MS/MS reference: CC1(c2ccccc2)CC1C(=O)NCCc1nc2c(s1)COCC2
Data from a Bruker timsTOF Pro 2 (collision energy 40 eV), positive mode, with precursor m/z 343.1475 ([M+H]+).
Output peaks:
m/z	intensidad
91.055	19
98.061	2
115.055	15
116.062	10
126.038	5
129.070	8
131.086	81
138.038	49
141.070	85
144.057	71
156.048	37
159.081	66
168.048	100
169.077	3
185.075	24
